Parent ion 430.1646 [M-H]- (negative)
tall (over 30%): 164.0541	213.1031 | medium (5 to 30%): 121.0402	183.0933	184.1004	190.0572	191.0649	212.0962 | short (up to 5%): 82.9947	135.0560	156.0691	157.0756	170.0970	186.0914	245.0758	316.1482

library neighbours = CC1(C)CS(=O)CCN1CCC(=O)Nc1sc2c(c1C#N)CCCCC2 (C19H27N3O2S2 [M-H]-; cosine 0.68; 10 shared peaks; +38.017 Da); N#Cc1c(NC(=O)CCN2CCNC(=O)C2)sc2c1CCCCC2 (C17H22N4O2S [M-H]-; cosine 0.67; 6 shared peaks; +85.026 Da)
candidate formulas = C22H29N3O2S2 (+4.1 ppm), C18H25F3N5O2P (+4.8 ppm), C21H31ClFNO3S (+5.0 ppm), C22H24ClF2N5 (+7.1 ppm); 145 CHNOPSFCl formulas within 10 ppm
formula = C22H29N3O2S2
precursor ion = C22H28N3O2S2-
fragments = 191.0649 C10H11N2S-, 190.0572 C10H10N2S-, 164.0541 C9H10NS-
smiles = C(=O)(CCNC(c1cccs1)C(C)(C)CO)Nc1sc2c(c1C#N)CCCCC2
instrument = Bruker timsTOF Pro 2
collision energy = 60 eV
ccs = 208.5
